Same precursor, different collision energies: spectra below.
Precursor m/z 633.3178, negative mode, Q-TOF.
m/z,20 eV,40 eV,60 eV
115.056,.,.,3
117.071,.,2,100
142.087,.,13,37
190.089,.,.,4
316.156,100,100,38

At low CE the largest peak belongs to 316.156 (C18H22NO4-); by high CE, 117.071 (C9H9-) is largest.
ADDUCT: [2M-H]-
FORMULA: C18H23NO4
SMILES: CC1CC(C(=O)N2CC(C(=O)O)C(c3ccccc3)C2)CCO1
